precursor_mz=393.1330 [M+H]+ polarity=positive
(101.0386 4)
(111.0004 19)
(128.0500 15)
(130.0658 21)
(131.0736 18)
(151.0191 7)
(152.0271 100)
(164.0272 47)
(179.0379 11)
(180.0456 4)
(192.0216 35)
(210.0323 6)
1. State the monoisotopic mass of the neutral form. 392.1251
2. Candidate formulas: C18H21ClN4O4 (+1.5 ppm), C12H25FN2O9S (-1.9 ppm), C13H29O9PS (-3.2 ppm), C12H28N2O8S2 (-7.6 ppm); 161 CHNOPSFCl formulas within 10 ppm
3. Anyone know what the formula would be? C18H21ClN4O4
4. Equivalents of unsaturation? 10
5. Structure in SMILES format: Cc1c(C(=O)N(CCC(=O)O)C2CCOCC2)nnn1-c1ccccc1Cl
6. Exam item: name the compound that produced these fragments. 3-{1-[1-(2-chlorophenyl)-5-methyl-1H-1,2,3-triazol-4-yl]-N-(oxan-4-yl)formamido}propanoic acid
7. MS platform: Bruker timsTOF Pro 2
8. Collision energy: 60 eV
9. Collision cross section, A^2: 191.9
